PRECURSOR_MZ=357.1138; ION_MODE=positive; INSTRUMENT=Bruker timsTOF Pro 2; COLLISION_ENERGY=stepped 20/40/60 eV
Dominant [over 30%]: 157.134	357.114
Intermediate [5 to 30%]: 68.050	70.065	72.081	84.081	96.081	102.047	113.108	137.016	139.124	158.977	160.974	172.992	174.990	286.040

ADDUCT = [M+H]+
FORMULA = C17H22Cl2N2O2
SMILES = O=C(CCc1ccc(Cl)cc1Cl)N1CC(O)C(N2CCCC2)C1
